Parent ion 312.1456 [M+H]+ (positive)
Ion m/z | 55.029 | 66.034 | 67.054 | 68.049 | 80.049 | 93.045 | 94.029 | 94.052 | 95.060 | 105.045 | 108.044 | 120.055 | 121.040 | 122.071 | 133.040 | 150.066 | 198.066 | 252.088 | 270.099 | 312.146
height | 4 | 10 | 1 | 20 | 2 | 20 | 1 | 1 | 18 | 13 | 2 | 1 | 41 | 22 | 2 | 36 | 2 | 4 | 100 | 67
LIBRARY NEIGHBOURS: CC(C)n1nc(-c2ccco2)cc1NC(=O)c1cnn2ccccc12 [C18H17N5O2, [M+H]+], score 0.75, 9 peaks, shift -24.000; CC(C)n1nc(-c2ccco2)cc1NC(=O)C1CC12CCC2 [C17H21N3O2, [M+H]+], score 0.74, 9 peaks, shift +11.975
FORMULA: C16H17N5O2
SMILES: CC(C)n1nc(-c2ccco2)cc1NC(=O)Cc1cncnc1
INSTRUMENT: Orbitrap ID-X
COLLISION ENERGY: stepped or merged NCE 15/20/30/60
